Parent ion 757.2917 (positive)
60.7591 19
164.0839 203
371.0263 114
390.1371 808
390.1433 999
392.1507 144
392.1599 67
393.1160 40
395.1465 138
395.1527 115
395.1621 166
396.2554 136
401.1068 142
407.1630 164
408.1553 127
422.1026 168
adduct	[2M+Na]+
formula	C18H20F3N3O2
precursor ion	C36H40F6N6NaO4+
smiles	CC1(O)CCCN(C(=O)c2ccc(-n3ccc(C(F)(F)F)n3)cc2)CC1
instrument	Bruker timsTOF Pro 2
collision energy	stepped 20/40/60 eV
ccs	264.4
